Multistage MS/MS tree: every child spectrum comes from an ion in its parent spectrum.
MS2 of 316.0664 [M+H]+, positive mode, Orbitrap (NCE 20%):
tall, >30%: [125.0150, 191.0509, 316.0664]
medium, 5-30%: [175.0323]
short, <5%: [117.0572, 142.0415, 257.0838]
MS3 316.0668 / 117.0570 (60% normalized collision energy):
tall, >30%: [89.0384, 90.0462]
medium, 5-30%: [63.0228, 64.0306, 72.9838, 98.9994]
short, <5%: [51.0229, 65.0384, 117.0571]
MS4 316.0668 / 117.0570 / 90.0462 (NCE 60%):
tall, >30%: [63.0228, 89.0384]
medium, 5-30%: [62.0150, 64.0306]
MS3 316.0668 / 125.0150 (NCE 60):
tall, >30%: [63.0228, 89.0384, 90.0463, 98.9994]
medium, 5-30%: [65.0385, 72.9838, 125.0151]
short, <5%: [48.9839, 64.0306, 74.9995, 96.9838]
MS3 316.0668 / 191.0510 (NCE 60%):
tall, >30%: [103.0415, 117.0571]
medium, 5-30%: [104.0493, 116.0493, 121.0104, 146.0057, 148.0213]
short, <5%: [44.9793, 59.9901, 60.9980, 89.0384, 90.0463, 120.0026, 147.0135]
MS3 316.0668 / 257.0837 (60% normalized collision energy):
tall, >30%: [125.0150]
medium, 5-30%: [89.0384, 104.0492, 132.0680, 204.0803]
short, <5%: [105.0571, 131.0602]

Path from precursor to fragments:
C16H15ClN3S+, minus C9H9N3S gives C7H6Cl+
C16H15ClN3S+, minus C7H6Cl gives C9H9N3S+
C16H15ClN3S+, minus CHNS gives C15H14ClN2+
Formula	C16H14ClN3S
Smiles	Nn1cc(-c2ccccc2)nc1SCc1ccccc1Cl
